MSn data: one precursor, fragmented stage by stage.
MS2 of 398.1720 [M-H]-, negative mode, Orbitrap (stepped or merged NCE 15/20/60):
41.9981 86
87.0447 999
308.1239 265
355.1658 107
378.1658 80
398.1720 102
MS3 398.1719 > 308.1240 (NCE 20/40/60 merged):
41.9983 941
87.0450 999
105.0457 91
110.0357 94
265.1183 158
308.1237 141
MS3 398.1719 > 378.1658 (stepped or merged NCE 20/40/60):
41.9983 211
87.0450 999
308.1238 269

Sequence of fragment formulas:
C18H25FN3O6- -(C4H7FO)-> C14H18N3O5-
C18H25FN3O6- -(FH)-> C18H24N3O6-
1. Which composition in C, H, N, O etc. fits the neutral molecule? C18H26FN3O6
2. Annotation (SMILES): CC(C)C(=O)OCC1OC(n2ccc(N)nc2=O)C(C)(F)C1OC(=O)C(C)C
3. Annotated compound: Mericitabine
